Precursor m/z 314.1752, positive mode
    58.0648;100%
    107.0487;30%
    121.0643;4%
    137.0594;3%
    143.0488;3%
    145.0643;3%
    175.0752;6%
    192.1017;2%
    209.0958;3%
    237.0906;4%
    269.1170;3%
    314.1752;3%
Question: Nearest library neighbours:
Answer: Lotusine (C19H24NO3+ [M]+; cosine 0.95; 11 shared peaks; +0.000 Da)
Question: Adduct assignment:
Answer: [M]+
Question: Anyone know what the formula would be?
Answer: C19H24NO3+
Question: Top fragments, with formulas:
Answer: 175.0752 C11H11O2+; 107.0487 C7H7O+; 58.0648 C3H8N+
Question: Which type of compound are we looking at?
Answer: Organoheterocyclic compounds > Isoquinolines and derivatives
Question: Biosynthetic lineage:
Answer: Alkaloids / Tyrosine alkaloids
Question: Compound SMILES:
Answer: COc1cc2c(cc1O)C(Cc1ccc(O)cc1)[N+](C)(C)CC2
Question: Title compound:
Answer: Magnocurarine
Question: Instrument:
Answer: Orbitrap ID-X
Question: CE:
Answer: 45% (normalized)
